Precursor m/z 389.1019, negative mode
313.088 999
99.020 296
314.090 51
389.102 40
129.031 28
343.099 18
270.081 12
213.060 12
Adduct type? [M+HCOO]-. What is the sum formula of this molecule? C14H18ClFN4O3. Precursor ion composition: C15H19ClFN4O5-. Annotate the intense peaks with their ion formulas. 313.088 C13H15ClFN4O2-; 99.020 C3H3N2O2-. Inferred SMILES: C1CN(c2ccc(F)cc2Cl)CCN1C(=O)C(CO)NC(N)=O. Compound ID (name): {1-[4-(2-chloro-4-fluorophenyl)piperazin-1-yl]-3-hydroxy-1-oxopropan-2-yl}urea. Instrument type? Bruker timsTOF Pro 2. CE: 20 eV. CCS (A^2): 183.1.
